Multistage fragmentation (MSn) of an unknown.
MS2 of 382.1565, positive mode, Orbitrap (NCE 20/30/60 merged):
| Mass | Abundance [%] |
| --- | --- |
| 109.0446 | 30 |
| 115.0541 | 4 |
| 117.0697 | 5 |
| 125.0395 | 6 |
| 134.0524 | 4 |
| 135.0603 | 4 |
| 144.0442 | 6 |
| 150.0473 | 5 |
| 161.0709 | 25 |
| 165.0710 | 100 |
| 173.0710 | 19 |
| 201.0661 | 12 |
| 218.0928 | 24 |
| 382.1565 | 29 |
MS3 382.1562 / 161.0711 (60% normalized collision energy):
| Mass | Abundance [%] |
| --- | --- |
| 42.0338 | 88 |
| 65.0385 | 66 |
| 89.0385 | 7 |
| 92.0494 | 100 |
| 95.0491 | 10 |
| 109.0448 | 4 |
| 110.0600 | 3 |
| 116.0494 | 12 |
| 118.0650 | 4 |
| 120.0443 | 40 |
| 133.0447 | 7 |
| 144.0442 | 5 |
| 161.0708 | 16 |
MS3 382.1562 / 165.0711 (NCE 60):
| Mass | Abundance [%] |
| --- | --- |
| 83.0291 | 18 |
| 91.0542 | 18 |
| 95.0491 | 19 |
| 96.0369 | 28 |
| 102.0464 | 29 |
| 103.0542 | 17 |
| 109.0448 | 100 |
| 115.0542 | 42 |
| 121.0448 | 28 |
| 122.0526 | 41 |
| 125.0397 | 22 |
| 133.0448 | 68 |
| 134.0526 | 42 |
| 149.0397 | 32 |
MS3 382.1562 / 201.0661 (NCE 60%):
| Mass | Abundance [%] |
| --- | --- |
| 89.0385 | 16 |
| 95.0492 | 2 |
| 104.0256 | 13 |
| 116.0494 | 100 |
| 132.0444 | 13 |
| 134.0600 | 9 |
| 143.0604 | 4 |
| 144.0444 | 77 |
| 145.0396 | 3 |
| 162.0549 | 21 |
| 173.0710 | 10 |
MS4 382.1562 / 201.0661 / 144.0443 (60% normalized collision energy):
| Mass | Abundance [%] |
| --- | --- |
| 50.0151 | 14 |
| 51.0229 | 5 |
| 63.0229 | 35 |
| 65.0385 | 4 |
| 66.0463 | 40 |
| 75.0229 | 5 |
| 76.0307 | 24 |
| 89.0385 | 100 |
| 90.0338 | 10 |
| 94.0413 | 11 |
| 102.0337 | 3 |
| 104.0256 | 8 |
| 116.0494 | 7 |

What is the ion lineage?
C21H21FN3O3+, minus C12H12FNO2 gives C9H9N2O+
C21H21FN3O3+, minus C11H11N3O2 gives C10H10FO+
C21H21FN3O3+, minus C10H12FNO gives C11H9N2O2+, minus C2H3NO gives C9H6NO+
{"adduct": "[M+H]+", "formula": "C21H20FN3O3", "smiles": "COc1cc2c(cc1F)CCC2NC(=O)Cn1c(C)nc2ccccc2c1=O"}
